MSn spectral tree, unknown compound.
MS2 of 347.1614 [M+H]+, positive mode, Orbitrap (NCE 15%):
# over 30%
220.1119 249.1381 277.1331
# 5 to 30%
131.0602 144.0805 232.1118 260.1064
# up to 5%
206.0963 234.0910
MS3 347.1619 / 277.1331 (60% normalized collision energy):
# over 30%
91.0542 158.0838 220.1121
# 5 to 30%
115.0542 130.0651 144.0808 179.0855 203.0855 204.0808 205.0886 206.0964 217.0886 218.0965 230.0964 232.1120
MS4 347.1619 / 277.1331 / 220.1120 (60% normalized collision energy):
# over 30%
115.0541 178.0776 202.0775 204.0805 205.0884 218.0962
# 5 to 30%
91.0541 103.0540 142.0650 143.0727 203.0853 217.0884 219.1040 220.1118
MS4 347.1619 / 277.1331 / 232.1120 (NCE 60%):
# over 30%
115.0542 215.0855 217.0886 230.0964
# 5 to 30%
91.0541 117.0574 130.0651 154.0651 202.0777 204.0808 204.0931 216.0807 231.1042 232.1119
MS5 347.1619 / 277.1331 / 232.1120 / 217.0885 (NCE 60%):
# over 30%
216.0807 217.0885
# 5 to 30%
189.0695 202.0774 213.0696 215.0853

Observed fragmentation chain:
C19H19N6O+, minus CH2N4 gives C18H17N2O+, minus C2H3NO gives C16H14N+
C19H19N6O+, minus CH2N4 gives C18H17N2O+, minus CH3NO gives C17H14N+, minus CH3 gives C16H11N+
1. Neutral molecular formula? C19H18N6O
2. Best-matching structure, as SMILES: O=C(NCCc1c[nH]c2ccccc12)C(c1ccccc1)n1cnnn1
3. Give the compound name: EiM08-18158
